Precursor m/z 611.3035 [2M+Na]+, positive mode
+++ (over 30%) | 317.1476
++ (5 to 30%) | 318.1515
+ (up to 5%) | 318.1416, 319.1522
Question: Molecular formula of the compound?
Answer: C15H22N2O4
Question: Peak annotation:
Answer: 317.1476 C15H22N2NaO4+
Question: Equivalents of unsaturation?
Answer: 6
Question: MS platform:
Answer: Bruker timsTOF Pro 2
Question: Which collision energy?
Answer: 20/40/60 eV combined
Question: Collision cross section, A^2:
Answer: 236.8
